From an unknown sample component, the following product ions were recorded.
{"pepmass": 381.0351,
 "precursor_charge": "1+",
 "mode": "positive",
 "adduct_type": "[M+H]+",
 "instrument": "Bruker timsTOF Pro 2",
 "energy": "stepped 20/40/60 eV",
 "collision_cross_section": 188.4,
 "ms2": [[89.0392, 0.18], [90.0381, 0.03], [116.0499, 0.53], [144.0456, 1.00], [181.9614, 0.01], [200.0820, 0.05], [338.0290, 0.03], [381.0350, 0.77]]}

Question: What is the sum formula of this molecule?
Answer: C18H13BrN4O
Question: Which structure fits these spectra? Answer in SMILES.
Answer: N#CCc1cccc(C(=O)Nc2cnn(-c3ccccc3Br)c2)c1
